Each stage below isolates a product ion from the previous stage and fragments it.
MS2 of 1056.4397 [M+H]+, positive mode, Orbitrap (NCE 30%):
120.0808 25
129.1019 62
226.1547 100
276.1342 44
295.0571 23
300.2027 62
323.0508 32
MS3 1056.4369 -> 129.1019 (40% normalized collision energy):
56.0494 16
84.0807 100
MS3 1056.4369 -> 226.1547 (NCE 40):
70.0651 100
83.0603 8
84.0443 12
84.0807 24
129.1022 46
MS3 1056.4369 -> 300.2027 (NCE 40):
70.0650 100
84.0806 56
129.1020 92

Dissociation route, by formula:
C46H66N13O12S2+ -(C33H40N8O9S2)-> C13H26N5O3+
Give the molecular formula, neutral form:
C46H65N13O12S2
Candidate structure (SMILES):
NCCCCC(NC(=O)C1CCCN1C(=O)C1CSSCC(N)C(=O)NC(Cc2ccc(O)cc2)C(=O)NC(Cc2ccccc2)C(=O)NC(CCC(N)=O)C(=O)NC(CC(N)=O)C(=O)N1)C(=O)NCC(N)=O
Title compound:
Lypressin
